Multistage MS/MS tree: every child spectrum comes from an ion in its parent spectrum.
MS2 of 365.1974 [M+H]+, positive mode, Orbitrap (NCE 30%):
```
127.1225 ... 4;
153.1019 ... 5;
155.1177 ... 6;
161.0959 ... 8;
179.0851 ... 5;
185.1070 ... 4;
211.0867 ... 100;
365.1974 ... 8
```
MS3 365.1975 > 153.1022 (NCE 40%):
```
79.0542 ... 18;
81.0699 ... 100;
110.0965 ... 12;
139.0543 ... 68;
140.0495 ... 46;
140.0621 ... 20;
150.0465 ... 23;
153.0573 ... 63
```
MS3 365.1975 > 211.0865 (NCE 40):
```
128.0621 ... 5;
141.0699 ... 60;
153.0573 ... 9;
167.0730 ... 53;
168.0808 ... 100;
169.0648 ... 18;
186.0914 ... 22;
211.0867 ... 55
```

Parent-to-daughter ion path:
C21H25N4O2+ -(C13H12N2O)-> C8H13N2O+
C21H25N4O2+ -(C8H14N2O)-> C13H11N2O+
- Write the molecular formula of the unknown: C21H24N4O2
- Structure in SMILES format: Cc1nc(NC(=O)N2CC(=O)NC3CCCCC32)ccc1-c1ccccc1
